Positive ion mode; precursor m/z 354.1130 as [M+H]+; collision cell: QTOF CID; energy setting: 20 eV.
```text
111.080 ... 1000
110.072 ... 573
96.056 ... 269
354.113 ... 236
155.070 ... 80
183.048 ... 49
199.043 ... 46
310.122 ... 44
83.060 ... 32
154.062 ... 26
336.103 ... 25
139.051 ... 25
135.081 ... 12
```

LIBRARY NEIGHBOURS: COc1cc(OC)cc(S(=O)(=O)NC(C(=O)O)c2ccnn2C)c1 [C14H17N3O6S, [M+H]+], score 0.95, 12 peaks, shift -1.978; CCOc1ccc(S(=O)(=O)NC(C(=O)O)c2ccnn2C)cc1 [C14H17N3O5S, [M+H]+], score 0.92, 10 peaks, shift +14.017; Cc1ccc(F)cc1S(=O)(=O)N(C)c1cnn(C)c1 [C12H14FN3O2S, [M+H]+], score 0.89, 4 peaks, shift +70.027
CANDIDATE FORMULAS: C10H18Cl2FN9 (+3.1 ppm), C15H19N3O5S (+3.3 ppm), C12H21ClFN5O2S (-8.9 ppm); 89 CHNOPSFCl formulas within 10 ppm
FORMULA: C15H19N3O5S
NAME: 2-(4-methoxy-2,5-dimethylbenzenesulfonamido)-2-(1-methyl-1H-pyrazol-5-yl)acetic acid
SMILES: COc1cc(C)c(S(=O)(=O)NC(C(=O)O)c2ccnn2C)cc1C
